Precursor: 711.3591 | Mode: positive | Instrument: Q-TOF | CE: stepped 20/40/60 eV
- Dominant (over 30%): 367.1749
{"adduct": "[2M+Na]+", "formula": "C18H24N4O3", "fragments": "367.1749 C18H24N4NaO3+"}
